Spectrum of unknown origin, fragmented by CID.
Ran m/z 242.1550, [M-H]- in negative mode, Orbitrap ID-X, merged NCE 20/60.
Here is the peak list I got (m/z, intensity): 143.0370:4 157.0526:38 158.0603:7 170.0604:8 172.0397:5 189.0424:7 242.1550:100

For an [M-H]- ion, the uncharged species has mass 242.1550 + 1.0073 = 243.1623 Da.
5 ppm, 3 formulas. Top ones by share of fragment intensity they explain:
C16H21NO -0.2 ppm, 82%
C6H19F2N7O +1.5 ppm, 10%
C13H22FNO2 -4.9 ppm, 0%
Formula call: C16H21NO | -0.2 ppm | RDBE 7
Here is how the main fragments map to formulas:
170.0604 C11H8NO-, loss of C5H12
158.0603 C10H8NO-, loss of C6H12
157.0526 C10H7NO-, loss of C6H13
143.0370 C9H5NO-, loss of C7H15
Q: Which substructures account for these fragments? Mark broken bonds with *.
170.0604 *CCc1cc(=O)c2ccccc2[nH]1
158.0603 *Cc1cc(=O)c2ccccc2[nH]1
157.0526 *Cc1cc(=O)c2ccccc2[nH]1
143.0370 *c1cc(=O)c2ccccc2[nH]1
Molecule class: Organoheterocyclic compounds / Quinolines and derivatives
What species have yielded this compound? Ruta graveolens, Pseudomonas aeruginosa
The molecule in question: 2-heptylquinolin-4(1H)-one (C16H21NO), SMILES [nH]1c(CCCCCCC)cc(=O)c2ccccc12.
